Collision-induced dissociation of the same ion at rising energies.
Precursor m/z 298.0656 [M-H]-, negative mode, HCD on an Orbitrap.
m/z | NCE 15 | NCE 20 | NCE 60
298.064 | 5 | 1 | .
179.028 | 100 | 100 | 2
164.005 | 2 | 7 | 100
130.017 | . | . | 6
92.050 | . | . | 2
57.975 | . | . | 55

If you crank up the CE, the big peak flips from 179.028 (C8H7N2OS-) to 164.005 (C7H4N2OS-).
1. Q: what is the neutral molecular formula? C15H13N3O2S
2. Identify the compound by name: Frentizole
3. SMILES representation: COc1ccc2nc(NC(=O)Nc3ccccc3)sc2c1
